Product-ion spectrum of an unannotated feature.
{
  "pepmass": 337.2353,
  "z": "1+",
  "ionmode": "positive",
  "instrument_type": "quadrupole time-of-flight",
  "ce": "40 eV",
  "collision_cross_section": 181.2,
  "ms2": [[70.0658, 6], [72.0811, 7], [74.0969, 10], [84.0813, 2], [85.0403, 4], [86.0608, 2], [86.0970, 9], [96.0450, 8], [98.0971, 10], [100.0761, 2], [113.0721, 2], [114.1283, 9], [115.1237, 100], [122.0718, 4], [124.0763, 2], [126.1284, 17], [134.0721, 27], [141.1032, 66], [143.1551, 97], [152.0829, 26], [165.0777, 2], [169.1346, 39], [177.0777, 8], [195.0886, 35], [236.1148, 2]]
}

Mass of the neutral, [M+H]+ basis: 337.2353 - 1.0073 = 336.2280 Da
Formula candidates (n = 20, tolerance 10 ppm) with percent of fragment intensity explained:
C13H29FN6O3 -1.5 ppm, 76%
C16H28N6O2 +1.9 ppm, 99%
C14H33N4O3P -3.0 ppm, 76%
C13H32N6O2S -8.1 ppm, 76%
Top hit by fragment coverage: C16H28N6O2 [+1.9 ppm, RDBE 6]
Going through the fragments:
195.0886 C8H11N4O2+, loss of C8H18N2
169.1346 C9H17N2O+, loss of C7H12N4O
152.0829 C7H10N3O+, loss of C9H19N3O
143.1551 C8H19N2+, loss of C8H10N4O2
141.1032 C7H13N2O+, loss of C9H16N4O
134.0721 C7H8N3+, loss of C9H21N3O2
126.1284 C8H16N+, loss of C8H13N5O2
115.1237 C6H15N2+, loss of C10H14N4O2
74.0969 C4H12N+, loss of C12H17N5O2
Each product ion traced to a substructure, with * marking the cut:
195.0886 *C(=O)NCc1nnc(C2CCCO2)[nH]1
169.1346 *C(=O)N1CCC(N(CC)CC)C1
152.0829 *Cc1nnc(C2CCCO2)[nH]1
143.1551 *N1CCC(N(CC)CC)C1
Formula C16H28N6O2 - structure n1nc(CNC(=O)N2CCC(N(CC)CC)C2)[nH]c1C1CCCO1.
